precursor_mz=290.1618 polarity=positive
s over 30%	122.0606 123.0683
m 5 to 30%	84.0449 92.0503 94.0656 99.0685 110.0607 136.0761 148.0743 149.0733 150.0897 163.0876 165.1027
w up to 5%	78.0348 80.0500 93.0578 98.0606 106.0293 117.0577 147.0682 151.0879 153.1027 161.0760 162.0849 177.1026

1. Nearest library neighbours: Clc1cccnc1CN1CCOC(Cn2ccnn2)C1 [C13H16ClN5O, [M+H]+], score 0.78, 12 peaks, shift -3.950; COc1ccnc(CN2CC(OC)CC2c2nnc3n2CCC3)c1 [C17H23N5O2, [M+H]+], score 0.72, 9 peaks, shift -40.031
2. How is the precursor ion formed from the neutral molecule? [M+H]+
3. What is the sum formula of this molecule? C14H19N5O2
4. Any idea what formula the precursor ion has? C14H20N5O2+
5. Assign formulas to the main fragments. 136.0761 C8H10NO+, 123.0683 C5H7N4+, 122.0606 C7H8NO+
6. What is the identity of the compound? 4-[(4-methoxypyridin-2-yl)methyl]-2-[(1H-1,2,3-triazol-1-yl)methyl]morpholine
7. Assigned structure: COc1ccnc(CN2CCOC(Cn3ccnn3)C2)c1
8. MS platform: Bruker timsTOF Pro 2
9. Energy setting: 40 eV
10. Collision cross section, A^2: 161.3
